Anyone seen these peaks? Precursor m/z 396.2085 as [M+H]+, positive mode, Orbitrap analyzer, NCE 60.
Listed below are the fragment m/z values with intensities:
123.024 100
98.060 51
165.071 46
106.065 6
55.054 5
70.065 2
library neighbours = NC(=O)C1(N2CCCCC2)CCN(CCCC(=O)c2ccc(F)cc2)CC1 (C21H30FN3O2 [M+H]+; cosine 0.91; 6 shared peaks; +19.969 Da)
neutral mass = 395.2009
formula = C23H26FN3O2
fragments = 165.071 C10H10FO+; 123.024 C7H4FO+; 106.065 C7H8N+; 98.060 C5H8NO+; 55.054 C4H7+
class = Carbonyl compounds
groups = lactam; ketone; tertiary amine; aniline nitrogen; benzene ring; piperidine; aryl fluoride
smiles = O=C(CCCN1CCC2(CC1)C(=O)NCN2c1ccccc1)c1ccc(F)cc1
name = spiperone
